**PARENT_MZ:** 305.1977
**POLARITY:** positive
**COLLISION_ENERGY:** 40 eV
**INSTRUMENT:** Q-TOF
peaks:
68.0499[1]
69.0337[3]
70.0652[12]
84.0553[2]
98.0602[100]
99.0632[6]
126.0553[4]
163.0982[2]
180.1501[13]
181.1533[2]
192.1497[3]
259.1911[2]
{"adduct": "[M+H]+", "neutral_mass": "304.1899", "precursor_ion": "C16H25N4O2+", "fragments": "180.1501 C10H18N3+; 98.0602 C5H8NO+; 70.0652 C4H8N+", "diagnostic_ions": "70.0652 = pyrrolinium (proline/pyrrolidine immonium)", "formula": "C16H24N4O2", "rdbe": "7", "groups": "amide; lactam; pyrazole", "name": "N-(5-cycloheptyl-1H-pyrazol-3-yl)-2-(2-oxopyrrolidin-1-yl)acetamide", "smiles": "O=C(CN1CCCC1=O)Nc1cc(C2CCCCCC2)[nH]n1"}
